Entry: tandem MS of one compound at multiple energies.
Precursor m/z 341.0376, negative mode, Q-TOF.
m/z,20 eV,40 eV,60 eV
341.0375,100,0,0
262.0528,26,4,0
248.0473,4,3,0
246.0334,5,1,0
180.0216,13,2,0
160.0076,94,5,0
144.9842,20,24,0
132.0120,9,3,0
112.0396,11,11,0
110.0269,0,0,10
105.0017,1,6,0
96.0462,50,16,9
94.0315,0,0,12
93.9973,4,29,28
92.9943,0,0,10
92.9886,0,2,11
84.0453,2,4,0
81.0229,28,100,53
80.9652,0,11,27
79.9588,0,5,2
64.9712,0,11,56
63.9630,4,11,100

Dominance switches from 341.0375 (C14H14ClN2O4S-) to 63.9630 (O2S-) across the collision energy range.
Ionization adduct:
[M-H]-
Molecular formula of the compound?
C14H15ClN2O4S
2D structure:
N(C(=O)c1ccc(S(=O)(=O)NC)o1)C(C)c1ccc(Cl)cc1
